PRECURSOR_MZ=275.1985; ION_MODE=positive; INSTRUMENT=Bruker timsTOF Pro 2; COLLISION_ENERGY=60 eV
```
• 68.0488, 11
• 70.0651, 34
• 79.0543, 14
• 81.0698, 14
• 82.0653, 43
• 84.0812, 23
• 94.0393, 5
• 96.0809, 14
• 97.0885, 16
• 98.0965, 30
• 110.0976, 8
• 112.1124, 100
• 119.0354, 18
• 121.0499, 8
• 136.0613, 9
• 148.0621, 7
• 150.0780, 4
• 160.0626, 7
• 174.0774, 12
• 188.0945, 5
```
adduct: [M+H]+
neutral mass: 274.1906
candidate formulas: C14H22N6 (+2.3 ppm), C13H27ClN4 (-4.4 ppm), C13H26N2O4 (+7.2 ppm), C18H26O2 (-7.5 ppm); 6 CHNOPSFCl formulas within 10 ppm
formula: C14H22N6
precursor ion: C14H23N6+
fragments: 119.0354 C5H3N4+, 112.1124 C7H14N+, 98.0965 C6H12N+, 97.0885 C6H11N+, 84.0812 C5H10N+, 82.0653 C5H8N+, 79.0543 C6H7+, 70.0651 C4H8N+
smiles: CCn1cnc2c(NCC3CCC(C)N3C)ncnc21
